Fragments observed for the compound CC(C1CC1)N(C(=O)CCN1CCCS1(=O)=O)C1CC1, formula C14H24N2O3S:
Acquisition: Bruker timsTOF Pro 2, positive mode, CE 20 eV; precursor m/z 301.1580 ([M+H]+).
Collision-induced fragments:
# mz	Abundance	label
301.1586	1000	C14H25N2O3S+
235.0913	29
233.0958	332	C9H17N2O3S+
180.1386	133	C11H18NO+
176.0389	52	C6H10NO3S+
156.0576	34
134.0274	422	C4H8NO2S+
126.1279	240	C8H16N+
Ion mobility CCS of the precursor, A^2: 161.8
